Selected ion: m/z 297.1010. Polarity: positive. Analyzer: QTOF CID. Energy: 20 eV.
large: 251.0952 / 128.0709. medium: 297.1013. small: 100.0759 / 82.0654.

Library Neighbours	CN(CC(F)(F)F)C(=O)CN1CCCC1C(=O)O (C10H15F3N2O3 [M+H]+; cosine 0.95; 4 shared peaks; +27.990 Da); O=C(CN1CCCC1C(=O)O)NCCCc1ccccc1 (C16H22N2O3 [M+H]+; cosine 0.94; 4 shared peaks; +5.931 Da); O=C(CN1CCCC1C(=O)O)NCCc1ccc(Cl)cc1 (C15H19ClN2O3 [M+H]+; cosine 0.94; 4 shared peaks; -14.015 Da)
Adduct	[M+H]+
Formula	C14H17ClN2O3
Precursor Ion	C14H18ClN2O3+
Fragments	251.0952 C13H16ClN2O+, 128.0709 C6H10NO2+, 100.0759 C5H10NO+
Rdbe	7
Smiles	O=C(CN1CCCC1C(=O)O)NCc1cccc(Cl)c1
Name	1-({[(3-chlorophenyl)methyl]carbamoyl}methyl)pyrrolidine-2-carboxylic acid
